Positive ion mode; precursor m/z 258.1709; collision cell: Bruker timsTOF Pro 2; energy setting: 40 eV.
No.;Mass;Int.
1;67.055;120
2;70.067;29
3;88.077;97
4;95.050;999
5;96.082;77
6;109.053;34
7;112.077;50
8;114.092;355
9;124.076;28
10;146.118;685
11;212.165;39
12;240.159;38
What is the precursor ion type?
[M+H]+
Which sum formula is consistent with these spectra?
C13H23NO4
Tentative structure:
COCC1CN(C(=O)C2CC(C)(O)C2)CC(C)O1
